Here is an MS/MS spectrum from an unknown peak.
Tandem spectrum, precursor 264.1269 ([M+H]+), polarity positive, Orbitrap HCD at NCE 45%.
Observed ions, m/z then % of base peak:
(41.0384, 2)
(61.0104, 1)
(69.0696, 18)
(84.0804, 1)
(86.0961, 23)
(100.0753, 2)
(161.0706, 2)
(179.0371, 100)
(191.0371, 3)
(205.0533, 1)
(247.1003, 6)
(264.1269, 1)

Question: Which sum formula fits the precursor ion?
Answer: C14H19ClN3+
Question: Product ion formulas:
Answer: 247.1003 C14H16ClN2+, 191.0371 C10H8ClN2+, 179.0371 C9H8ClN2+, 86.0961 C5H12N+, 69.0696 C5H9+
Question: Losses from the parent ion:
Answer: H3N (ammonia) to 247.1003
Question: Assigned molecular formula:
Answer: C14H18ClN3
Question: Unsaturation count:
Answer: 7
Question: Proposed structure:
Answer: CC(CCCN)Nc1ccnc2cc(Cl)ccc12
Question: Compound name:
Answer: Didesethyl Chloroquine
